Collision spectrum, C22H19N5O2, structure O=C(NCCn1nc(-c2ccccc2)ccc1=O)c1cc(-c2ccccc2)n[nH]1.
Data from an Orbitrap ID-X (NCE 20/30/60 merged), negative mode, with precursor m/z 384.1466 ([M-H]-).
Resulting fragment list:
strong (>30%): 171.0555 [C10H7N2O-] 186.0664 [C10H8N3O-] 384.1460 [C22H18N5O2-]
medium (5-30%): 212.0821 [C12H10N3O-] 41.9980 [CNO-] 143.0608 [C9H7N2-] 41.0028 [C2HO-]
weak (<5%): 182.0714 [C11H8N3-] 157.0525
